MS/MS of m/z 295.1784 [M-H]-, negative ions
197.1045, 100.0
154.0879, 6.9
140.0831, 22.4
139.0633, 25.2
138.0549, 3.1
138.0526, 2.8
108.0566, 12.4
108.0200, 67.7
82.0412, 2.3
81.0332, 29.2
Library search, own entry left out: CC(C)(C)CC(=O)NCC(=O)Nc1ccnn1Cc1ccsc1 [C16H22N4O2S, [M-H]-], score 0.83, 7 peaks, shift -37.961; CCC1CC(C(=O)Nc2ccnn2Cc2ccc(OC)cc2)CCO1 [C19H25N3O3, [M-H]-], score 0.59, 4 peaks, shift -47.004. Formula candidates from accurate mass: C14H24N4O3 (+2.8 ppm), C11H28N4O3S (-8.6 ppm), C9H22F2N8O (-9.4 ppm); 13 CHNOPSFCl formulas within 10 ppm. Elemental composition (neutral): C14H24N4O3. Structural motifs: amide, methoxy, pyrazole. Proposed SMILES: COCCn1ccc(NC(=O)CNC(=O)CC(C)(C)C)n1. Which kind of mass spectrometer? Bruker timsTOF Pro 2. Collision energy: 40 eV. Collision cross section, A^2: 182.8.
